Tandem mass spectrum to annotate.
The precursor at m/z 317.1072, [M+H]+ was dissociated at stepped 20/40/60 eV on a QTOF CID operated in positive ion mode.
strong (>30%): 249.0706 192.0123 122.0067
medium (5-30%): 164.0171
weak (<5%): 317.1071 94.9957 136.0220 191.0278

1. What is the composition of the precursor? C15H17N4O2S+
2. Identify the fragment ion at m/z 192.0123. C9H6NO2S+
3. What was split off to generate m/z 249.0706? C3H4N2
4. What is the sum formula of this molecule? C15H16N4O2S
5. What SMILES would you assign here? CC(Cn1ccnc1)NC(=O)c1ccc2c(c1)NC(=O)CS2
6. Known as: N-[1-(1H-imidazol-1-yl)propan-2-yl]-3-oxo-3,4-dihydro-2H-1,4-benzothiazine-6-carboxamide
